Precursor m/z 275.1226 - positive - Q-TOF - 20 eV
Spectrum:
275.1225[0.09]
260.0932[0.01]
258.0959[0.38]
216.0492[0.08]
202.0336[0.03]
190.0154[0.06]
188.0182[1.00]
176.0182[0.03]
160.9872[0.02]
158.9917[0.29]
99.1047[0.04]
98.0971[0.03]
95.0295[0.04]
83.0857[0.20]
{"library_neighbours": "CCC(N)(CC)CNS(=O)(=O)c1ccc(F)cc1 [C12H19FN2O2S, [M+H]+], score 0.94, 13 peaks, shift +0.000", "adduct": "[M+H]+", "formula": "C12H19FN2O2S", "fragments": "258.0959 C12H17FNO2S+, 216.0492 C9H11FNO2S+, 188.0182 C7H7FNO2S+, 158.9917 C6H4FO2S+, 83.0857 C6H11+", "smiles": "CCC(N)(CC)CNS(=O)(=O)c1cccc(F)c1"}
